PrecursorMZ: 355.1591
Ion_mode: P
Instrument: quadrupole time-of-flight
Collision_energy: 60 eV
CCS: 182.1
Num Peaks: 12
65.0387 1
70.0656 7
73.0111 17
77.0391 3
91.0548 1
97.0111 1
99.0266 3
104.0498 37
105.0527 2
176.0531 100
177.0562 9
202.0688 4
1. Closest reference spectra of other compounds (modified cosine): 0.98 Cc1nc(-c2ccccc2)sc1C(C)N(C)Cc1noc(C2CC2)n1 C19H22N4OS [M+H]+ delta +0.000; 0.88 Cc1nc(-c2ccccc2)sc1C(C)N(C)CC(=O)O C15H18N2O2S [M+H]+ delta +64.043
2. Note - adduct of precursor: [M+H]+
3. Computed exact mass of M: 354.1514
4. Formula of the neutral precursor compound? C19H22N4OS
5. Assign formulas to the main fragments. 202.0688 C12H12NS+; 176.0531 C10H10NS+; 70.0656 C4H8N+
6. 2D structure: Cc1nc(-c2ccccc2)sc1C(C)N(C)Cc1nc(C2CC2)no1
